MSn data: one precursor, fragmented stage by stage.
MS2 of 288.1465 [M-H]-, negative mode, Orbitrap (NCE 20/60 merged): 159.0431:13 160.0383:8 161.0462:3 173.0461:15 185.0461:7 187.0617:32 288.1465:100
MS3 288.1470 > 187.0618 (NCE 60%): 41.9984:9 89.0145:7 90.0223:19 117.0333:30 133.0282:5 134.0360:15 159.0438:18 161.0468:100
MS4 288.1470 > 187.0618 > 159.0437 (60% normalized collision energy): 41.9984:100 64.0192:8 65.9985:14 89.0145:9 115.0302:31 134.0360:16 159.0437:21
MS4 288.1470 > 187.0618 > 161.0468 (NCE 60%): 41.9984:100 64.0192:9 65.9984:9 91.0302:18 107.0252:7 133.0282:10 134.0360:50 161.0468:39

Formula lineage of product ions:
C14H18N5O2- -(C5H11NO)-> C9H7N4O- -(CH2N)-> C8H5N3O-
C14H18N5O2- -(C5H11NO)-> C9H7N4O- -(C2H2)-> C7H5N4O-
FORMULA: C14H19N5O2
SMILES: COCCN1CCN(c2nccc3c(=O)[nH]cnc23)CC1
